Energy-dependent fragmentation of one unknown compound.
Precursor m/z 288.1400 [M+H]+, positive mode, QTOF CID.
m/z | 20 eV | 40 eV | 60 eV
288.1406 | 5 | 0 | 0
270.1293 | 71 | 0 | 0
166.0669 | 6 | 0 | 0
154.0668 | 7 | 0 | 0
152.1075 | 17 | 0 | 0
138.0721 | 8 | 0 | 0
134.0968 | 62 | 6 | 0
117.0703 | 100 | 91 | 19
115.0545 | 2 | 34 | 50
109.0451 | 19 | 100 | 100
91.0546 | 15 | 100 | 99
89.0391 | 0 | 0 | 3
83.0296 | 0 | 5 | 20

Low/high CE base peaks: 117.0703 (C9H9+) / 109.0451 (C7H6F+).
1. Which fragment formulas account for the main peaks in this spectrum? 270.1293 C17H17FNO+, 152.1075 C9H14NO+, 134.0968 C9H12N+, 117.0703 C9H9+, 115.0545 C9H7+, 109.0451 C7H6F+, 91.0546 C7H7+
2. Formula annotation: C17H18FNO2
3. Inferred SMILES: O=C(Cc1ccc(F)cc1)NCC(O)Cc1ccccc1
